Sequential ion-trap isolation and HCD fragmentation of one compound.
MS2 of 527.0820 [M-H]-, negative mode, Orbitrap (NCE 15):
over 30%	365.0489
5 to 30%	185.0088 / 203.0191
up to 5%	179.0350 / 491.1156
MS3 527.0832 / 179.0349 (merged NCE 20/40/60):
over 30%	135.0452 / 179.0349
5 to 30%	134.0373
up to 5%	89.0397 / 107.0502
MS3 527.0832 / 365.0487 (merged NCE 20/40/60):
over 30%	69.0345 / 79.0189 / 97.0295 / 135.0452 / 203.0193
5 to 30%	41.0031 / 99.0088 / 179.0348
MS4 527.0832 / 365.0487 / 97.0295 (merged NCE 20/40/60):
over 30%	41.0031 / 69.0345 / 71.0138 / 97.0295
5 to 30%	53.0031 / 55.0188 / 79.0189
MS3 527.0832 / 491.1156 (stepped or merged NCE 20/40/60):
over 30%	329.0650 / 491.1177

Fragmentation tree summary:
C25H19O13-, minus C16H12O9 gives C9H7O4-
C25H19O13-, minus C9H6O3 gives C16H13O10-, minus C11H8O8 gives C5H5O2-
Which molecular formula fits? C25H20O13. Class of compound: Tetracarboxylic acids and derivatives. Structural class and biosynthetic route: Shikimates and Phenylpropanoids > Phenylpropanoids (C6-C3). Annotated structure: O=C(C=Cc1ccc(O)c(O)c1)OC1C=C(C(=O)O)OC(C(=O)O)C1OC(=O)C=Cc1ccc(O)c(O)c1. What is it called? (2S,3R,4R)-3,4-bis[[(E)-3-(3,4-dihydroxyphenyl)prop-2-enoyl]oxy]-3,4-dihydro-2H-pyran-2,6-dicarboxylic acid.
